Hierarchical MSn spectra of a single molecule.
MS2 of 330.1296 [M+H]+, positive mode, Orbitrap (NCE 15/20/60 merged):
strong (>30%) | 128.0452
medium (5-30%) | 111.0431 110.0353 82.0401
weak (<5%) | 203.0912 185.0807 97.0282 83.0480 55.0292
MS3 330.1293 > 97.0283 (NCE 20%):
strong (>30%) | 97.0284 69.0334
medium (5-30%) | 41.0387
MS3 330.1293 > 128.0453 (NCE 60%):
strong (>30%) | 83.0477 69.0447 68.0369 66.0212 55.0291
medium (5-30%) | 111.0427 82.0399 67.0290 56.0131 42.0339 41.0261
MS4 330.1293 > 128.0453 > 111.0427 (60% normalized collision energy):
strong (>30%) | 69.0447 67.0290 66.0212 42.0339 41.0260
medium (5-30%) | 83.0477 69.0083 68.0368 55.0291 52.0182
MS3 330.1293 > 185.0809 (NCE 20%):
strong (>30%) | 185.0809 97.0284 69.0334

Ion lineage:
C13H20N3O7+ -(C8H15N3O5)-> C5H5O2+
C13H20N3O7+ -(C9H14O5)-> C4H6N3O2+ -(HO)-> C4H5N3O+
C13H20N3O7+ -(C4H7N3O3)-> C9H13O4+
Question: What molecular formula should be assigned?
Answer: C13H19N3O7
Question: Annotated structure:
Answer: CC(C)C(=O)OCC1OC(n2ccc(NO)nc2=O)C(O)C1O
